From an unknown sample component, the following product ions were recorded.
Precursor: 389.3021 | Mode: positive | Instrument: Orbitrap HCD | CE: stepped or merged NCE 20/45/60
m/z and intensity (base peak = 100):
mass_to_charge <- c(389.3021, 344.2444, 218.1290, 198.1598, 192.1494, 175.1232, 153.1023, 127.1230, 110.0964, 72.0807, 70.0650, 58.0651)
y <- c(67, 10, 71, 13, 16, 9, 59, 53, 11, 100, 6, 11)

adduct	[M+H]+
formula	C21H36N6O
smiles	CN(C)CCN1CCC(NC(=O)NCC2CCN(c3ccncc3)CC2)CC1
